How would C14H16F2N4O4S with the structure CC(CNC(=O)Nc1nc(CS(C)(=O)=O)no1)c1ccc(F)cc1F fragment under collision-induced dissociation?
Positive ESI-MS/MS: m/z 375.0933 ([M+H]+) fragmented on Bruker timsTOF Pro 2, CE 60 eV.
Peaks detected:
strong (>30%): 99.043
medium (5-30%): 81.000 [CH5O2S+] 98.035 [C3H4N3O+] 127.036 [C7H5F2+] 178.028 [C4H8N3O3S+]
weak (<5%): 135.023
